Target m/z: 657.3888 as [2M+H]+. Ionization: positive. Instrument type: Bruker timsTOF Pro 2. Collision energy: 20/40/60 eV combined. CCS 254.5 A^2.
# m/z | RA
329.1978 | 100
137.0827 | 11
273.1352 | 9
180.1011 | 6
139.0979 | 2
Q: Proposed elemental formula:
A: C18H24N4O2
Q: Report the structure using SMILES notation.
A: Cc1nnc2n1CCN(C(=O)COc1ccccc1C(C)(C)C)C2
Q: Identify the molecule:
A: 2-(2-tert-butylphenoxy)-1-{3-methyl-5H,6H,7H,8H-[1,2,4]triazolo[4,3-a]pyrazin-7-yl}ethan-1-one
